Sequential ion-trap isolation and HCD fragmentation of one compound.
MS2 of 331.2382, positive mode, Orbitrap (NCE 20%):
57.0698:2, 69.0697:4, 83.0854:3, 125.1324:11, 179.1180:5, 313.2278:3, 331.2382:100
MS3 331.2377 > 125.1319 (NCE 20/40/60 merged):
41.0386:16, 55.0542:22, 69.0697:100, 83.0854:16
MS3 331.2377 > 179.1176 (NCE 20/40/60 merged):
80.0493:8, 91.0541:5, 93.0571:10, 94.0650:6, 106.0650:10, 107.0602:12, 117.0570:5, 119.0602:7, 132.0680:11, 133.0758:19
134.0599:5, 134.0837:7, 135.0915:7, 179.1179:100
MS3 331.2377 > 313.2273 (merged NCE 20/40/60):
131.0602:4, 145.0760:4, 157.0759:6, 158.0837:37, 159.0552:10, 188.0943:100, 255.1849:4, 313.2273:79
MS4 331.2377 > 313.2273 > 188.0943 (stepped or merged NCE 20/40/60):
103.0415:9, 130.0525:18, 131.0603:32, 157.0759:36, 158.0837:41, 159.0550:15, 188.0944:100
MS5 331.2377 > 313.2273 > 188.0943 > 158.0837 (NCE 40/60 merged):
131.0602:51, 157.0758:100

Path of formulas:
C20H31N2O2+ -(C11H14N2O2)-> C9H17+
C20H31N2O2+ -(C10H16O)-> C10H15N2O+
C20H31N2O2+ -(H2O)-> C20H29N2O+ -(C9H17)-> C11H12N2O+ -(CH2O)-> C10H10N2+
What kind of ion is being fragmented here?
[M+H]+
What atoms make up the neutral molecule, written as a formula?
C20H30N2O2
Identified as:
N-[2-(morpholin-4-yl)phenyl]-4-propylcyclohexanecarboxamide
Structure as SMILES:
C1CC(C(=O)Nc2ccccc2N2CCOCC2)CCC1CCC
